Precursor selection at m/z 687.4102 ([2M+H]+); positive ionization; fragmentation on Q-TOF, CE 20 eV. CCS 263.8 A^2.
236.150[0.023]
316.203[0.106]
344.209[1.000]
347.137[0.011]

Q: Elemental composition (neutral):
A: C18H25N5O2
Q: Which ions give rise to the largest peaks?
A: 344.209 C18H26N5O2+
Q: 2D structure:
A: CCc1nnnn1CC(=O)N1CCCCCC1c1ccc(OC)cc1
